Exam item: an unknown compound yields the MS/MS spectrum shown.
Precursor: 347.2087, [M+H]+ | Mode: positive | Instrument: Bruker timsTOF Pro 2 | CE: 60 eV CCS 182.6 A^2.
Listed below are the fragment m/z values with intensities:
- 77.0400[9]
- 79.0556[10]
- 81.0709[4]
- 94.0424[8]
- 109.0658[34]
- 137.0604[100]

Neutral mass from [M+H]+: 347.2087 - 1.0073 = 346.2014 Da.
With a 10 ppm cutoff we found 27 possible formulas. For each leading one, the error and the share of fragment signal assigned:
C15H27FN4O4 -0.6 ppm, 100%
C11H26N10OS +0.7 ppm, 100%
C18H26N4O3 +2.7 ppm, 100%
Candidate C18H26N4O3 preferred (+2.7 ppm, RDBE 8); candidates such as C15H27FN4O4 achieve the same coverage only with more heteroatom kinds.
Major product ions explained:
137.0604 C8H9O2+, loss of C10H18N4O
109.0658 C7H9O+, loss of C11H18N4O2
81.0709 C6H9+, loss of C12H18N4O3
79.0556 C6H7+, loss of C12H20N4O3
77.0400 C6H5+, loss of C12H22N4O3; phenyl
Here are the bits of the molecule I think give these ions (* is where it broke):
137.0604 *Cc1ccc(OC)cc1O*
109.0658 *c1ccc(OC)cc1*
Taken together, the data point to COc1ccc(CN2CCC(O)(Cn3ccnn3)C2)c(OC(C)C)c1 (C18H26N4O3).
